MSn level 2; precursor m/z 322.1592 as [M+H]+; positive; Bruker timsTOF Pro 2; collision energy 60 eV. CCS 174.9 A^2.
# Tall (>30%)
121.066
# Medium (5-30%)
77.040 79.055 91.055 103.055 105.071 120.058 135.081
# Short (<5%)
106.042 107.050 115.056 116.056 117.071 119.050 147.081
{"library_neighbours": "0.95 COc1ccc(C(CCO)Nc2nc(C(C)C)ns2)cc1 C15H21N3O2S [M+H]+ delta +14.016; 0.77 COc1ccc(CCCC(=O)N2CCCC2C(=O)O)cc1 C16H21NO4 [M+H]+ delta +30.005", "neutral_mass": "321.1511", "candidate_formulas": "C16H23N3O2S (+2.6 ppm), C14H28NO3PS (-2.6 ppm), C11H24ClN7S (+5.2 ppm), C13H21F2N3O4 (+6.0 ppm), C8H22ClF2N7O2 (+8.6 ppm); 33 CHNOPSFCl formulas within 10 ppm", "formula": "C16H23N3O2S", "smiles": "COc1ccc(C(CCO)Nc2nc(CC(C)C)ns2)cc1"}
